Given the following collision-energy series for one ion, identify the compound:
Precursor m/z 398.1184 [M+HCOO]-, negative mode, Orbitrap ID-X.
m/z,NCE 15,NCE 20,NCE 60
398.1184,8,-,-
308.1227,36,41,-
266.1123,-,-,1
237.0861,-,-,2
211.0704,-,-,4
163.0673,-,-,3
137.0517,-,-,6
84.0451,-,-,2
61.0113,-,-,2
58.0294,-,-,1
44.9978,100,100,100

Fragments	308.1227 C15H19FN3OS-; 44.9978 CHO2-
Formula	C16H20FN3O3S
Name	Sutezolid
Smiles	CC(=O)NCC1CN(c2ccc(N3CCSCC3)c(F)c2)C(=O)O1
